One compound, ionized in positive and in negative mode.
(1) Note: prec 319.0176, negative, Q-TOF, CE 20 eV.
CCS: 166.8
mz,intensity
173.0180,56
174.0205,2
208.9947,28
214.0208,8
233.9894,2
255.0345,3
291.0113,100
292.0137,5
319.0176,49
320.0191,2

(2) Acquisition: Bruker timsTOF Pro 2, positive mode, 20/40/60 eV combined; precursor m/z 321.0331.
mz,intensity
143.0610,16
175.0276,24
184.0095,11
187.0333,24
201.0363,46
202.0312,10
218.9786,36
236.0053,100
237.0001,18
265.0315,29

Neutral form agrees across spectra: 320.0249 from 319.0176 as [M-H]-; 320.0258 from 321.0331 as [M+H]+.
What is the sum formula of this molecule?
C12H9ClN6OS
Which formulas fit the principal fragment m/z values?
from the [M+H]+ precursor, 218.9786 C10H4ClN2S+, 202.0312 C11H8NOS+, 187.0333 C10H7N2S+, 184.0095 C10H4N2S+
Output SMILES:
O=C(Cn1cnnn1)Nc1cccnc1-c1ccc(Cl)s1
